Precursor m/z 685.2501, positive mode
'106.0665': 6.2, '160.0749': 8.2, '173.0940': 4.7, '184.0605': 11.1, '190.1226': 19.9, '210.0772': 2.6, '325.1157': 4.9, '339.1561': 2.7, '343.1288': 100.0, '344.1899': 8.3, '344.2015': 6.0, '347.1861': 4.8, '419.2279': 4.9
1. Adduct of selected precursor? [2M+H]+
2. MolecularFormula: C18H18N2O5
3. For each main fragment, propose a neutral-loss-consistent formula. 343.1288 C18H19N2O5+, 184.0605 C8H10NO4+, 160.0749 C10H10NO+
4. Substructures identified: carboxylic acid, amide, lactam, benzene ring, furan
5. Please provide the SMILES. CCN(C(=O)c1ccc(C(=O)O)o1)C1CCN(c2ccccc2)C1=O
6. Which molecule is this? 5-[ethyl(2-oxo-1-phenylpyrrolidin-3-yl)carbamoyl]furan-2-carboxylic acid
7. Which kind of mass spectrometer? Bruker timsTOF Pro 2
8. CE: 40 eV
9. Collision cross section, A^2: 254.2
